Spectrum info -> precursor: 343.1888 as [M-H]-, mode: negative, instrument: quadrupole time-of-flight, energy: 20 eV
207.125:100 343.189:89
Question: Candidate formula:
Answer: C17H24N6O2
Question: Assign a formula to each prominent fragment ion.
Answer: 207.125 C10H15N4O-
Question: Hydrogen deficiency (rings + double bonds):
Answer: 9
Question: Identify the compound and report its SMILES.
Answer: CCn1cc(CC(=O)N2CCC(c3cc(O)nc(N(C)C)n3)C2)cn1
